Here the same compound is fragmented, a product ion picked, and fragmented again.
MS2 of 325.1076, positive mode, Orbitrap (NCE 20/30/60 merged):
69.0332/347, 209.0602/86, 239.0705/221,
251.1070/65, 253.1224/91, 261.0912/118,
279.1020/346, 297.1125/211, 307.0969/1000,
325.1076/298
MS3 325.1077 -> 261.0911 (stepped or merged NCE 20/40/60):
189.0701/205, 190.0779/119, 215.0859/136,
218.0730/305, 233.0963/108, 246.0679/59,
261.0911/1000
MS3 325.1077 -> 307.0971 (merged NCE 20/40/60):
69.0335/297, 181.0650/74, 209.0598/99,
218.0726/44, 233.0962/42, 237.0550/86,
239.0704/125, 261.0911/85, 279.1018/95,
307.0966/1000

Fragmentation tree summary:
C19H17O5+ -(H2O)-> C19H15O4+
Precursor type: [M+H-2H2O]+. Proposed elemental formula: C19H20O7. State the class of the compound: Benzenoids > Tetralins. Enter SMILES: CC1CC(=O)C2C(O)(C1)CC(O)C13OC21C(=O)c1cccc(O)c1C3O.
